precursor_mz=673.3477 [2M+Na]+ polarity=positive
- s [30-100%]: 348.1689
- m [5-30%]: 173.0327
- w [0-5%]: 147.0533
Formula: C19H23N3O2
Fragments: 348.1689 C19H23N3NaO2+, 173.0327 C7H6N2NaO2+
Smiles: C1CN(C(=O)c2nc(C)c(C)[nH]c2=O)C(CCC)c2ccccc21
Instrument: Bruker timsTOF Pro 2
Collision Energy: 40 eV
Ccs: 258.5
